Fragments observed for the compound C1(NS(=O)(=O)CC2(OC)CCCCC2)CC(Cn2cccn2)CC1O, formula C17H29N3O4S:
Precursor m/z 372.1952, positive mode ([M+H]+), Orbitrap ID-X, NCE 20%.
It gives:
HIGH [>30%]: 95.085 [C7H11+]	114.091 [C6H12NO+]	164.118 [C9H14N3+]	182.129 [C9H16N3O+]	244.075	276.208	340.169 [C16H26N3O3S+] | MID [5-30%]: 165.102 [C9H13N2O+]	228.081	258.197	322.159 [C16H24N3O2S+]	372.195 [C17H30N3O4S+] | LOW [<5%]: 69.045 [C3H5N2+]	96.081 [C6H10N+]	147.092 [C9H11N2+]	163.123
